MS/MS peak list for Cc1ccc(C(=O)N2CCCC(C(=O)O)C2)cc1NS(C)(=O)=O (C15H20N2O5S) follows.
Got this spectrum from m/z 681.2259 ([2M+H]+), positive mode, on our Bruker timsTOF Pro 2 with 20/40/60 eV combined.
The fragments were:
major (above 30% of base peak) at m/z 212.0381 341.1162.
moderate (5-30%) at m/z 323.1060.
minor (below 5%) at m/z 112.0760 295.1097.
CCS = 238.8
